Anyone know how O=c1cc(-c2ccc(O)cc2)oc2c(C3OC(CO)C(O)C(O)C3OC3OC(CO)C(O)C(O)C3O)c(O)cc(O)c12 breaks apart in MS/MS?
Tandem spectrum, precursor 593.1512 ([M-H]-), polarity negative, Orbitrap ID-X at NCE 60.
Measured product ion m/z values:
strong (>30%): 293.0441 [C17H9O5-] 59.0134 [C2H3O2-]
medium (5-30%): 311.0546 [C17H11O6-] 285.0389 [C15H9O6-] 283.0597 [C16H11O5-] 282.0519 [C16H10O5-] 281.0441 [C16H9O5-] 269.0440 [C15H9O5-] 175.0031 [C9H3O4-] 89.0240 [C3H5O3-] 85.0291 [C4H5O2-] 71.0134 [C3H3O2-]
